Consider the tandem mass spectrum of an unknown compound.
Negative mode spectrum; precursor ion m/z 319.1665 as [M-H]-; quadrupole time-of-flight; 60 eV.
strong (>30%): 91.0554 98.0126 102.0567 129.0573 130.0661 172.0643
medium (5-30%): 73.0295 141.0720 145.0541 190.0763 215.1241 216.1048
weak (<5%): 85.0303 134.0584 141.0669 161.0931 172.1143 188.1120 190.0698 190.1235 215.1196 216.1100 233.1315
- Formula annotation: C17H24N2O4
- Translate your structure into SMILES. Cc1cccc(C(=O)NC(C(=O)NCC(C)C(=O)O)C(C)C)c1
- What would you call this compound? 2-methyl-3-{3-methyl-2-[(3-methylphenyl)formamido]butanamido}propanoic acid
